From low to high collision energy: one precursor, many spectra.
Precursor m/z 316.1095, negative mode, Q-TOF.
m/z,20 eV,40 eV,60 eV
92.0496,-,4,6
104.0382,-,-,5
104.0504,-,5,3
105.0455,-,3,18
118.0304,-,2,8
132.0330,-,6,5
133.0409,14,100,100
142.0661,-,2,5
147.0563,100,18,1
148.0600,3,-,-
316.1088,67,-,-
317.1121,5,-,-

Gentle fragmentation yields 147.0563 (C8H7N2O-) as the main ion, while stronger fragmentation makes 133.0409 (C7H5N2O-) the main ion.
1. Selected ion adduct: [M-H]-
2. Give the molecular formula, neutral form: C19H15N3O2
3. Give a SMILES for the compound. Cc1ccn(CC(=O)Nc2cccc3ccccc23)c(=O)c1C#N
